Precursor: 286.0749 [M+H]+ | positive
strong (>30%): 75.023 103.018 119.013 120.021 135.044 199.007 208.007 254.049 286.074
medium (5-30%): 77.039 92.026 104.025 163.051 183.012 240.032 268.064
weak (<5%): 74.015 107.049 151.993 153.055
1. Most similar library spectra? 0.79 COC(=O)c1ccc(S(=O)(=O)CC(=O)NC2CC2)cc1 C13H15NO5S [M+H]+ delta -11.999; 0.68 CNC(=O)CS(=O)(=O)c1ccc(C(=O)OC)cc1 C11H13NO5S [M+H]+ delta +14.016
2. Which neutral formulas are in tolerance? C12H15NO5S (+1.9 ppm), C11H18Cl2FNO2 (-7.9 ppm), C10H9F6N3 (-8.6 ppm); 35 CHNOPSFCl formulas within 10 ppm
3. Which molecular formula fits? C12H15NO5S
4. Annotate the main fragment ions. 254.049 C11H12NO4S+, 208.007 C9H6NO3S+, 199.007 C8H7O4S+, 135.044 C8H7O2+, 120.021 C7H4O2+, 119.013 C7H3O2+, 103.018 C7H3O+, 75.023 C6H3+
5. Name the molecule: methyl 4-[(ethylcarbamoyl)methanesulfonyl]benzoate
6. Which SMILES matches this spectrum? COC(=O)c1ccc(S(=O)(=O)CC(=O)NCC)cc1
7. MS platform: Bruker timsTOF Pro 2
8. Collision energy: stepped 20/40/60 eV
